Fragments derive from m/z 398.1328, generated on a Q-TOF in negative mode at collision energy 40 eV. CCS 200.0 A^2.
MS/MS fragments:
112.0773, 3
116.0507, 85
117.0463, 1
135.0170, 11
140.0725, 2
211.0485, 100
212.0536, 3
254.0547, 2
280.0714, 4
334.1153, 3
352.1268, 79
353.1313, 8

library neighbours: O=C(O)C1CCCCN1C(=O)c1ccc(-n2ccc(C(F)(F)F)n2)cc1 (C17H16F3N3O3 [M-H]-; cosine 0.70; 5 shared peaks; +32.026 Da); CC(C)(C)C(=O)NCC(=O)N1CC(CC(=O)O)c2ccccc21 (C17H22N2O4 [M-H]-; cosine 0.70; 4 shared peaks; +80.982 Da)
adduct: [M+HCOO]-
candidate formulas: C16H29Cl2NOS (-0.3 ppm), C17H18F3N3O2 (-1.5 ppm), C10H23F3N3O5P (+5.3 ppm); 66 CHNOPSFCl formulas within 10 ppm
formula: C17H18F3N3O2
neutral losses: CH2O2 (formic acid from the adduct) to 352.1268
rdbe: 9
groups: amide; alcohol; benzene ring; pyrazole; trifluoromethyl
smiles: O=C(NC1CCC(O)CC1)c1ccc(-n2ccc(C(F)(F)F)n2)cc1
